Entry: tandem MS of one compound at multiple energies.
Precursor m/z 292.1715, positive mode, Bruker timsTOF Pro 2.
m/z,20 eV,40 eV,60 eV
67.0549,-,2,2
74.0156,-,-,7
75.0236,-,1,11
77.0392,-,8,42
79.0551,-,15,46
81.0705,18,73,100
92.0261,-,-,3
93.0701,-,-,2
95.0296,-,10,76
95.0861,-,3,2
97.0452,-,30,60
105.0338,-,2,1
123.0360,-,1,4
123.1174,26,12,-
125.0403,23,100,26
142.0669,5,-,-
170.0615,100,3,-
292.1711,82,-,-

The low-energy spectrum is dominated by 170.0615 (C8H9FNO2+), the high-energy spectrum by 81.0705 (C6H9+).
Q: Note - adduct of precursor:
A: [M+H]+
Q: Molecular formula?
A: C17H22FNO2
Q: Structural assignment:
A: CC(NC(=O)COc1ccccc1F)C1CC2CCC1C2
